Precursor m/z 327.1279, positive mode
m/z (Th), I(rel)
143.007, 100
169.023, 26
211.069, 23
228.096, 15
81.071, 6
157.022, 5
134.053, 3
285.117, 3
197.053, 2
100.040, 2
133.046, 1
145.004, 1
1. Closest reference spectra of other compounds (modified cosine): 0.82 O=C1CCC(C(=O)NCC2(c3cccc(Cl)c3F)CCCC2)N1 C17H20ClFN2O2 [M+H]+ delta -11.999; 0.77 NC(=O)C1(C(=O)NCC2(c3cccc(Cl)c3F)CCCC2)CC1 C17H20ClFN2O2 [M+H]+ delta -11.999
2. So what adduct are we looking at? [M+H]+
3. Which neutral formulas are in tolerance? C16H20ClFN2O2 (+2.7 ppm), C15H25Cl2FO2 (-2.9 ppm), C11H20F2N4O3S (-5.5 ppm), C13H18N4O6 (-6.2 ppm); 54 CHNOPSFCl formulas within 10 ppm
4. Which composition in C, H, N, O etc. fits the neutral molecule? C16H20ClFN2O2
5. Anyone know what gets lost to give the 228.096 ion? C4H5NO2
6. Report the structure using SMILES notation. CC(=O)NCC(=O)NCC1(c2cccc(Cl)c2F)CCCC1
7. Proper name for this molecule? N-{[1-(3-chloro-2-fluorophenyl)cyclopentyl]methyl}-2-acetamidoacetamide
8. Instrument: Bruker timsTOF Pro 2
9. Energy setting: 40 eV
10. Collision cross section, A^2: 168.1
